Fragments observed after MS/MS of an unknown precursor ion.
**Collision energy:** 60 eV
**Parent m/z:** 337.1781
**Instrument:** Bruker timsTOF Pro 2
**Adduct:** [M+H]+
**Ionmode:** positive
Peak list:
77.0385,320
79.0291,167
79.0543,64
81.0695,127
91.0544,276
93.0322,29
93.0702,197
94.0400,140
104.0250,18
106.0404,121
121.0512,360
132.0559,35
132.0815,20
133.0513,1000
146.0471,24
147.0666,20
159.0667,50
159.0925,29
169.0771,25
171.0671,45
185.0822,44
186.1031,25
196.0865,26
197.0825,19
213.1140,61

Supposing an [M+H]+ ion, M works out to 337.1781 - 1.0073 = 336.1708 Da.
My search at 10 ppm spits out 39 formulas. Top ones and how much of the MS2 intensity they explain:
C15H21FN6O2 -0.5 ppm, 99%
C16H25N4O2P -2.0 ppm, 99%
C18H20N6O +2.9 ppm, 100%
C15H24N6OS -7.2 ppm, 99%
In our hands C18H20N6O and C15H21FN6O2 covered the product ions equally; we went with C18H20N6O (+2.9 ppm, RDBE 12).
What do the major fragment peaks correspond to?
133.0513 C6H5N4+, loss of C12H16N2O
121.0512 C5H5N4+, loss of C13H16N2O
106.0404 C5H4N3+, loss of C13H17N3O
94.0400 C4H4N3+, loss of C14H17N3O
93.0702 C7H9+, loss of C11H12N6O
91.0544 C7H7+, loss of C11H14N6O
81.0695 C6H9+, loss of C12H12N6O
79.0543 C6H7+, loss of C12H14N6O
79.0291 C4H3N2+, loss of C14H18N4O
Structural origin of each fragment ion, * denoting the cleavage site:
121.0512 *N(*)c1ncncc1C#N
106.0404 *c1ncncc1C#N
79.0291 *c1cncnc1*
Spectrum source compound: N#Cc1cncnc1N1CC2CCCC2(c2nc(CC3CC3)no2)C1, C18H20N6O.
